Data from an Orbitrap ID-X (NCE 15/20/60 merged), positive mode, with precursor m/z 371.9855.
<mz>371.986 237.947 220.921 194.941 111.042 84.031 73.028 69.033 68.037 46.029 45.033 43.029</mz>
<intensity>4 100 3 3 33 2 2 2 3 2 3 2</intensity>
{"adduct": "[M+H]+", "formula": "C9H11FIN3O4", "fragments": "237.947 C4H5IN3O+, 111.042 C4H5N3O+", "class": "Pyrimidine nucleosides / Pyrimidine 2-deoxyribonucleosides", "name": "Fiacitabine", "smiles": "Ic1cn(C2OC(CO)C(O)C2F)c(=O)nc1N"}
